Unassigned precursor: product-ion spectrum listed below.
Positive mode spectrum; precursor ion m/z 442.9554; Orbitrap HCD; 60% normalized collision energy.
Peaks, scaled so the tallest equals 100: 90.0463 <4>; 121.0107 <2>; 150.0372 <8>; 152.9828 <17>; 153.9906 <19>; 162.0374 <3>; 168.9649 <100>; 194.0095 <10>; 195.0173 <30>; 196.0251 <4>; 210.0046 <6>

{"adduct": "[M+H]+", "formula": "C16H15BrN2O2S3", "smiles": "O=S(=O)(NCc1ccc(Br)cc1)c1cc(-c2csc(C)n2)sc1C"}
